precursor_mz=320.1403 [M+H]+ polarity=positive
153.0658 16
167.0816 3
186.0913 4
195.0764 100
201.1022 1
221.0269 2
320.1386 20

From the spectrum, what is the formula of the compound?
C16H18FN3O3
What's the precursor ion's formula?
C16H19FN3O3+
What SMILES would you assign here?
Cc1ccc(NC(=O)CCc2c(C)[nH]c(=O)n(C)c2=O)cc1F
MS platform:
Orbitrap ID-X
Energy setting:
NCE 20%
